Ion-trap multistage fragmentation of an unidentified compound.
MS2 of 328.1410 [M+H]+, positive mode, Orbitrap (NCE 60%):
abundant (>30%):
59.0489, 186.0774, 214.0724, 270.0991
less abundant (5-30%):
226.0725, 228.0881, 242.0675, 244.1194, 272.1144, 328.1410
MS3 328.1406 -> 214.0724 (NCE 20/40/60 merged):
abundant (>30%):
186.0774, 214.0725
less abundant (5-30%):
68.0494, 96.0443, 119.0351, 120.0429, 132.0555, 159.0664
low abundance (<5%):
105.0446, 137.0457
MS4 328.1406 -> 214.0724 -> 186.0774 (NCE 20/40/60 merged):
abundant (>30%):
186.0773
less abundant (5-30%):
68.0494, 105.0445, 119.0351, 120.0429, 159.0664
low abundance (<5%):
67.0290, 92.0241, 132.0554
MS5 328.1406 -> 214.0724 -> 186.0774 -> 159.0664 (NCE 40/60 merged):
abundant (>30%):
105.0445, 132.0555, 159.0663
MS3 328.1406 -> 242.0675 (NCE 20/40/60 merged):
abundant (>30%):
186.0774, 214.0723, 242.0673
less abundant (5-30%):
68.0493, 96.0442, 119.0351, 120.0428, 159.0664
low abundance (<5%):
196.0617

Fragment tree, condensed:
C16H18N5O3+ -(C6H10O2)-> C10H8N5O+ -(CO)-> C9H8N5+ -(CHN)-> C8H7N4+
C16H18N5O3+ -(C5H10O)-> C11H8N5O2+
Formula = C16H17N5O3
Name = N-(2,3-dihydro-1,4-benzodioxin-6-yl)-9-(2-methoxyethyl)-9H-purin-6-amine
Smiles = COCCn1cnc2c(Nc3ccc4c(c3)OCCO4)ncnc21
